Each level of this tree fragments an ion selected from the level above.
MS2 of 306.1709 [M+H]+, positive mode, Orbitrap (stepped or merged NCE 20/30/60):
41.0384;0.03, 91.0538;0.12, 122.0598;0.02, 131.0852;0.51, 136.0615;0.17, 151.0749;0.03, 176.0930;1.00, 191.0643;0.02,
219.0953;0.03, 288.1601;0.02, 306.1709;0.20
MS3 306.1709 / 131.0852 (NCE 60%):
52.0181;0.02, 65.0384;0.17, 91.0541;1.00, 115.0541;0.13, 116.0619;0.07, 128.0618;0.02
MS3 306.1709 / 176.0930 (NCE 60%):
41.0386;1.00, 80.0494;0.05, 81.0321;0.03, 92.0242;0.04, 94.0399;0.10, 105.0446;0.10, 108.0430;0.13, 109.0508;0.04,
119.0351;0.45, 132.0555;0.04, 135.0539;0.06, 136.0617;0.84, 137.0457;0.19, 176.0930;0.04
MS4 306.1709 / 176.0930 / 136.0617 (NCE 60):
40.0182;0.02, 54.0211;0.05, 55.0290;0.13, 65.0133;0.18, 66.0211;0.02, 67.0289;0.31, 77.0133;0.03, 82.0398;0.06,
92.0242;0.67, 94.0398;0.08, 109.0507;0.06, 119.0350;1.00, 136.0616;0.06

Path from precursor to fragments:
C18H20N5+, minus C8H9N5 gives C10H11+
C18H20N5+, minus C10H10 gives C8H10N5+, minus C3H4 gives C5H6N5+
Formula	C18H19N5
Smiles	c1ccc2c(c1)CCCC2Nc1ncnc2c1ncn2C1CC1
